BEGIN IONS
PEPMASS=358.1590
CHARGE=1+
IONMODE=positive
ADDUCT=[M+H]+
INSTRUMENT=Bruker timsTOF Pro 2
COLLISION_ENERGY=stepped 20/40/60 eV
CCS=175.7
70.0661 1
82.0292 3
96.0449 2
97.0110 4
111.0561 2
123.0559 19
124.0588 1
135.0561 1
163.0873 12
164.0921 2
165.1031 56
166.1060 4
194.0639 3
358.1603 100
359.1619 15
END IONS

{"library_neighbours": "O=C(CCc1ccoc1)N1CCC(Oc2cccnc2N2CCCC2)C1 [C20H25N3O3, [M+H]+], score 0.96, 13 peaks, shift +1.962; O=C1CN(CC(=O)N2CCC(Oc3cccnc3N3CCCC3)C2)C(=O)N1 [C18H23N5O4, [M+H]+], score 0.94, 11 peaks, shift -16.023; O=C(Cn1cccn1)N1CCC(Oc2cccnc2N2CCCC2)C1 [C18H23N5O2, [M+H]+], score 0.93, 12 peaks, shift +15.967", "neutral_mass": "357.1511", "formula": "C19H23N3O2S", "precursor_ion": "C19H24N3O2S+", "fragments": "165.1031 C9H13N2O+; 163.0873 C9H11N2O+; 123.0559 C6H7N2O+; 97.0110 C5H5S+", "smiles": "O(c1cccnc1N1CCCC1)C1CCN(C(=O)Cc2cccs2)C1"}
